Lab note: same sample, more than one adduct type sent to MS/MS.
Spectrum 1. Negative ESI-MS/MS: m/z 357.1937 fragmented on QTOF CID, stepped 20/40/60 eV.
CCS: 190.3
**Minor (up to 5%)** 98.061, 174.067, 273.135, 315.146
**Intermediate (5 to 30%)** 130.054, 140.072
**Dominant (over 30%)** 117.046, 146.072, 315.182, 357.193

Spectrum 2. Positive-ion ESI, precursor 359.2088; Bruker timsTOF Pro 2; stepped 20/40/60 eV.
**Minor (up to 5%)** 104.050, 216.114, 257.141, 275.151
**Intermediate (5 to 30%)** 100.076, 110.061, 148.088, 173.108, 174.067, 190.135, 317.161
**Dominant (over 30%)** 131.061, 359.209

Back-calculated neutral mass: 358.2010 from 357.1937 as [M-H]-; 358.2015 from 359.2088 as [M+H]+.
Formula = C19H26N4O3
Fragments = from the [M+H]+ precursor, 174.067 C9H8N3O+, 173.108 C11H13N2+, 148.088 C8H10N3+, 131.061 C8H7N2+, 110.061 C6H8NO+
Smiles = c1cccc2nc(CNC(=O)C3(O)CCCN(C(C)=O)C3)n(C(C)C)c12
